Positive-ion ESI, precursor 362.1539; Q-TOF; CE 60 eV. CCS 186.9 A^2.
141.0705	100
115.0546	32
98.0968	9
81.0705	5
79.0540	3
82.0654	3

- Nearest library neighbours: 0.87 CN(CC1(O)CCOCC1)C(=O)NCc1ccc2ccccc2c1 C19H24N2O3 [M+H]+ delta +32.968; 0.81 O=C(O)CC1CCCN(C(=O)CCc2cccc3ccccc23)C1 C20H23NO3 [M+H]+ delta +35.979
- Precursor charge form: [M+H]+
- Molecular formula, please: C18H23N3O3S
- Identify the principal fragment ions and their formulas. 141.0705 C11H9+; 98.0968 C6H12N+; 81.0705 C6H9+; 79.0540 C6H7+
- double_bond_equivalents: 9
- Give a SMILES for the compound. C1CN(C(=O)NCc2ccc3ccccc3c2)CCC1CS(N)(=O)=O
